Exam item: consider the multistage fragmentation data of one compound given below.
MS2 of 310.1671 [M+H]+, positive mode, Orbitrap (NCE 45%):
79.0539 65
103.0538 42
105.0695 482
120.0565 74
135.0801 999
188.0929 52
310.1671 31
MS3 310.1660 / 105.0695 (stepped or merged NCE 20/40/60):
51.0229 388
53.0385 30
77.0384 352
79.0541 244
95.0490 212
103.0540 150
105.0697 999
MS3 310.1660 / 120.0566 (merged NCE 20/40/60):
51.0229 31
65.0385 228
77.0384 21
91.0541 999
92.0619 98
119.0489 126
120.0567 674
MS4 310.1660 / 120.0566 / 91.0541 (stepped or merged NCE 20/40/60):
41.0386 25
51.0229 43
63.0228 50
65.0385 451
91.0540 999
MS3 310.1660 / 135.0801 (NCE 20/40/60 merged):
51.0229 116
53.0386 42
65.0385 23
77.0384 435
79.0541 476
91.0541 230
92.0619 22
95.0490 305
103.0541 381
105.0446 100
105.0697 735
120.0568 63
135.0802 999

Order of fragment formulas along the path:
C17H20N5O+, minus C9H11N5O gives C8H9+
C17H20N5O+, minus C9H12N5 gives C8H8O+, minus CHO gives C7H7+
C17H20N5O+, minus C8H9N5 gives C9H11O+
- Which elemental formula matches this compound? C17H19N5O
- Compound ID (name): N-[2-(2-methoxyphenyl)ethyl]-6-(4-methyl-1H-pyrazol-1-yl)pyrimidin-4-amine
- Predicted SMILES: COc1ccccc1CCNc1cc(-n2cc(C)cn2)ncn1
